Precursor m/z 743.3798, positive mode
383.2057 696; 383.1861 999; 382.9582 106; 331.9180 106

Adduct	[2M+Na]+
Formula	C19H25FN4O2
Precursor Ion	C38H50F2N8NaO4+
Instrument	Bruker timsTOF Pro 2
Collision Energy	60 eV
Ccs	277.8
